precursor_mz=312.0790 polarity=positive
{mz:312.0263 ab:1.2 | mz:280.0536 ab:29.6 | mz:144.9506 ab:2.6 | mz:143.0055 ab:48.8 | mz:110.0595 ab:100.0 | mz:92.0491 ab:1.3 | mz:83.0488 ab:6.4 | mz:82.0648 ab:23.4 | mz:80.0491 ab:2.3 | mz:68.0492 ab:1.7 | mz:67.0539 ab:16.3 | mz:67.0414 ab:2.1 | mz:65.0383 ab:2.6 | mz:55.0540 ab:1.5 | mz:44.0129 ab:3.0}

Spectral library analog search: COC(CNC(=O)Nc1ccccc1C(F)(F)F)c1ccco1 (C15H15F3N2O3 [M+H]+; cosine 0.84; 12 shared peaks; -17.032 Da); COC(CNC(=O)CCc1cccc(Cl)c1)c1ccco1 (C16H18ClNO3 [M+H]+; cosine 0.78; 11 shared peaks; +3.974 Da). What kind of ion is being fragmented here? [M+H]+. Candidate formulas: C11H13F4N3OS (+0.6 ppm), C15H15ClFNO3 (-2.3 ppm), C16H10FN3O3 (+3.5 ppm); 28 CHNOPSFCl formulas within 5 ppm. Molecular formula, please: C15H15ClFNO3. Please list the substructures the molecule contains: amide; methoxy; benzene ring; furan; aryl fluoride; aryl chloride. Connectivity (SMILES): COC(CNC(=O)Cc1c(F)cccc1Cl)c1ccco1. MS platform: Orbitrap ID-X. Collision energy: stepped or merged NCE 20/30/60.
